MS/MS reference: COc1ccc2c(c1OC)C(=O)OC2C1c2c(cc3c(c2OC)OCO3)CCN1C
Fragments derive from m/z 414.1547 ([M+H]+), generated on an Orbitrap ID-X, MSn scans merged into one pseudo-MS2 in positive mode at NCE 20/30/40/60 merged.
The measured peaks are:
over 30%: 205.0737 [C11H11NO3+] / 220.0972 [C12H14NO3+] | 5 to 30%: 118.0652 / 119.0730 / 120.0808 / 147.0680 [C9H9NO+] / 148.0758 [C9H10NO+] / 179.0706 [C10H11O3+] / 414.1552 [C22H24NO7+] | up to 5%: 91.0543 [C7H7+] / 176.0709 [C10H10NO2+] / 177.0549 [C10H9O3+]
